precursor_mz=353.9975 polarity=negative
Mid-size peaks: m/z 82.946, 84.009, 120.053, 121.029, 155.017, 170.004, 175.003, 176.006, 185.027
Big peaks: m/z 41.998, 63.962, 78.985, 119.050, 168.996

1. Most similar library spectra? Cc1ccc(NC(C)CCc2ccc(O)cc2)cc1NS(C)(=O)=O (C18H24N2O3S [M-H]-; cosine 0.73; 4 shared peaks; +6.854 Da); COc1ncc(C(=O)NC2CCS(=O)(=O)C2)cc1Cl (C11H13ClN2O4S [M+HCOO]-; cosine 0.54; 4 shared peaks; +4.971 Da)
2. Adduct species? [M-H]-
3. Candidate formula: C12H15Cl2NO5S
4. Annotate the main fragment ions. 168.996 C7H5O3S-; 155.017 C7H7O2S-; 119.050 C8H7O-; 84.009 C3H2NO2-; 82.946 CHCl2-; 78.985 CH3O2S-; 63.962 O2S-; 41.998 CNO-
5. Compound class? Benzenoids > Benzene and substituted derivatives > Benzenesulfonyl compounds
6. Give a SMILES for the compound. CS(=O)(=O)c1ccc(C(O)C(CO)NC(=O)C(Cl)Cl)cc1
7. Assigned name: thiamphenicol
8. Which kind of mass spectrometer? Orbitrap ID-X
9. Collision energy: 60% (normalized)
